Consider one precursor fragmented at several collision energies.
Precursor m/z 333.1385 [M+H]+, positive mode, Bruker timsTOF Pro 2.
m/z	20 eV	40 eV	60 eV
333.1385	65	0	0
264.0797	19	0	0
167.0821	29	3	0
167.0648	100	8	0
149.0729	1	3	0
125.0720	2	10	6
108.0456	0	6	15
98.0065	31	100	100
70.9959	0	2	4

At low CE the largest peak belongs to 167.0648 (C8H11N2S+); by high CE, 98.0065 (C4H4NS+) is largest.
{"fragments": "167.0821 C8H11N2O2+; 167.0648 C8H11N2S+; 108.0456 C6H6NO+; 98.0065 C4H4NS+", "formula": "C16H20N4O2S", "smiles": "c1ncc(CN2CCC(Oc3ccnc(CNC(C)=O)c3)C2)s1", "name": "N-{[4-({1-[(1,3-thiazol-5-yl)methyl]pyrrolidin-3-yl}oxy)pyridin-2-yl]methyl}acetamide"}
